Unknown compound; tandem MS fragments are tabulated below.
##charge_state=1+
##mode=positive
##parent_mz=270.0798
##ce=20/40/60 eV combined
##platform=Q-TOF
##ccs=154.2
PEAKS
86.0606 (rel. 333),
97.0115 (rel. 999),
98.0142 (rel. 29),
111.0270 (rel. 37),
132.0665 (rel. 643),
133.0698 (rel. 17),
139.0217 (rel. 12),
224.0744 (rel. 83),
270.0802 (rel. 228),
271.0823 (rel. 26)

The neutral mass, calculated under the [M+H]+ assumption, is 270.0798 - 1.0073 = 269.0725 Da.
Taking C12H15NO4S from the 23 candidates at 10 ppm (+1.3 ppm error, RDBE 6).
Can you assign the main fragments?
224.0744 C11H14NO2S+, loss of formic acid (or H2O + CO) (CH2O2)
132.0665 C5H10NO3+, loss of C7H6OS
111.0270 C6H7S+, loss of C6H9NO4
97.0115 C5H5S+, loss of C7H11NO4
86.0606 C4H8NO+, loss of C8H8O3S
The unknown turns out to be 4-[3-(thiophen-2-yl)propanoyl]morpholine-2-carboxylic acid; its formula is C12H15NO4S and its SMILES is C1C(C(=O)O)OCCN1C(=O)CCc1cccs1.
